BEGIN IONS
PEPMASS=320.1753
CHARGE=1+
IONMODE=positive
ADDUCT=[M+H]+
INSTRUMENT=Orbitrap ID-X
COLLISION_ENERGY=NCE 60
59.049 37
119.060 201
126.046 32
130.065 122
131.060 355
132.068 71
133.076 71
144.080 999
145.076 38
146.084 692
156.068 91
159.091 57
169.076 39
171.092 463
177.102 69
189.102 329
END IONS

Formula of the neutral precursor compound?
C20H21N3O
Top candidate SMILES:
Cc1[nH]c2ccccc2c1Cc1nc2ccccc2n1CC(C)O
